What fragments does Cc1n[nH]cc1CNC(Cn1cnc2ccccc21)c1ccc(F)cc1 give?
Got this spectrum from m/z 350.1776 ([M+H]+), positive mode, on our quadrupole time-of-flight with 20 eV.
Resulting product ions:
strong (>30%): 350.1784 [C20H21FN5+] 232.1253 [C13H15FN3+] 203.0984 [C12H12FN2+] 95.0609 [C5H7N2+]
medium (5-30%): 150.0722 [C9H9FN+] 138.0723 [C8H9FN+] 119.0610 [C7H7N2+]
weak (<5%): 215.0977 [C13H12FN2+]
CCS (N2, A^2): 180.2
